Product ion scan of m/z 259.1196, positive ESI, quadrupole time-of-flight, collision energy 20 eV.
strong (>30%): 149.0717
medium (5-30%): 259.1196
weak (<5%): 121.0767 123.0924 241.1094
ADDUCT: [M+H]+
FORMULA: C13H14N4O2
SMILES: CN(C)c1ncccc1C(=O)Nc1ncccc1O
